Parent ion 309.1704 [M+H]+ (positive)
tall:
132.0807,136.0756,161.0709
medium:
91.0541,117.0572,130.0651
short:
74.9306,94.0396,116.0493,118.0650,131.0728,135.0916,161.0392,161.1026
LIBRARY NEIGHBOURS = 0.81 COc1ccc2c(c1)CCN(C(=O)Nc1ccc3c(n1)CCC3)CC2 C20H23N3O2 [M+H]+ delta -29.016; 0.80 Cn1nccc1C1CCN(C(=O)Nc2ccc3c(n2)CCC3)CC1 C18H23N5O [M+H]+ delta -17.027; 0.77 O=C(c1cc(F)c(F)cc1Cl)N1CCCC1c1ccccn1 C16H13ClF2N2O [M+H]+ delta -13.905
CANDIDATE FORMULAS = C14H25FO6 (-1.3 ppm), C10H21F5N4O (-1.4 ppm), C18H20N4O (-1.9 ppm), C13H20F4N4 (+2.3 ppm), C10H22ClFN8 (-2.8 ppm); 12 CHNOPSFCl formulas within 5 ppm
FORMULA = C18H20N4O
SMILES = O=C(Nc1ccc2c(n1)CCC2)NC(c1ccccn1)C1CC1
INSTRUMENT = Orbitrap ID-X
COLLISION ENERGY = NCE 60%
